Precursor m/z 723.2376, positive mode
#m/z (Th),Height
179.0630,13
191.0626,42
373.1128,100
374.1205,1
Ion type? [2M+Na]+
What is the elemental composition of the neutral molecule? C16H22N4OS2
Identify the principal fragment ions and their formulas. 373.1128 C16H22N4NaOS2+, 179.0630 C9H11N2S+
Resolved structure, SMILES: CC(C)(C)c1cnc(NC(=O)NC2(c3nccs3)CCCC2)s1
Compound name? 3-(5-tert-butyl-1,3-thiazol-2-yl)-1-[1-(1,3-thiazol-2-yl)cyclopentyl]urea
Which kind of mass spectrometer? Bruker timsTOF Pro 2
CE: 40 eV
CCS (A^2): 286.6
